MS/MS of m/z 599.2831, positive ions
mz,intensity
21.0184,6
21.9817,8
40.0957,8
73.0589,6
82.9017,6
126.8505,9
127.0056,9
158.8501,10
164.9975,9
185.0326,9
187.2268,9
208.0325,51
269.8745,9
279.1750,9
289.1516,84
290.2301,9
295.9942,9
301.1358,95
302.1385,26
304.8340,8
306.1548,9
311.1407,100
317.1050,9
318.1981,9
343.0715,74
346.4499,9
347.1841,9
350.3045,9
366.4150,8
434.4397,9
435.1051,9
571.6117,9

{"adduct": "[2M+Na]+", "neutral_mass": "288.1474", "formula": "C16H20N2O3", "precursor_ion": "C32H40N4NaO6+", "smiles": "COc1cc(NC(=O)c2cc[nH]c2C(C)C)cc(OC)c1", "instrument": "Bruker timsTOF Pro 2", "collision_energy": "40 eV", "ccs": "284.1"}
